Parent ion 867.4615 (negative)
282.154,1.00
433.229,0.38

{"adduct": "[2M-H]-", "formula": "C22H34N4O3S", "instrument": "Bruker timsTOF Pro 2", "collision_energy": "60 eV", "ccs": "292.7"}
